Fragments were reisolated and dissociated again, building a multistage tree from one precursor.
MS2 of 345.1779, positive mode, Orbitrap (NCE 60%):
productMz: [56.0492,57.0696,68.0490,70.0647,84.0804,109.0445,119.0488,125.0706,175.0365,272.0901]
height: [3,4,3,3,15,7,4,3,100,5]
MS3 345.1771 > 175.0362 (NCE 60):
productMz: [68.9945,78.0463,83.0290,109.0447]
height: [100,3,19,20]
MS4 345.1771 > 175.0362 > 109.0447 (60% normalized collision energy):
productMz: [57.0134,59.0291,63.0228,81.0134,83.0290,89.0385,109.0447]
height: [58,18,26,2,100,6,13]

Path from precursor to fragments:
C17H24F3N2O2+ -(C9H18N2O)-> C8H6F3O+
Adduct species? [M+H]+. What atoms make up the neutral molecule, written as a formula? C17H23F3N2O2. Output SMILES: O(c1ccc(CN2CCC(C(=O)NC(C)(C)C)C2)cc1)C(F)(F)F.
